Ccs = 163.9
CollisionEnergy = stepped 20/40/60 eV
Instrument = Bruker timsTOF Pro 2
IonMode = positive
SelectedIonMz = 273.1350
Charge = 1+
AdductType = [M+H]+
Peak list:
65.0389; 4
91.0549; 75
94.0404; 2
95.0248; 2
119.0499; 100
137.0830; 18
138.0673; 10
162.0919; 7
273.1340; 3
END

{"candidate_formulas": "C14H16N4O2 (+1.5 ppm), C6H21ClN8S (-7.8 ppm), C8H21ClN4O4 (+9.5 ppm); 20 CHNOPSFCl formulas within 10 ppm", "formula": "C14H16N4O2", "precursor_ion": "C14H17N4O2+", "fragments": "137.0830 C6H9N4+, 119.0499 C8H7O+, 91.0549 C7H7+", "smiles": "Cc1ccccc1C(=O)NCCNC(=O)c1ccn[nH]1", "name": "2-methyl-N-{2-[(1H-pyrazol-5-yl)formamido]ethyl}benzamide"}
